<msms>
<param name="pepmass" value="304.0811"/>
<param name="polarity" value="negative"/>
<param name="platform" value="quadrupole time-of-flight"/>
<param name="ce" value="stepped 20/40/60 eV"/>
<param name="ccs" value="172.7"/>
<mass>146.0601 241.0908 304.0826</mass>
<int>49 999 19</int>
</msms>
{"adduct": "[M-H]-", "neutral_mass": "305.0886", "formula": "C16H16FNO2S", "smiles": "Cc1c(CS(C)=O)cccc1NC(=O)c1cccc(F)c1"}
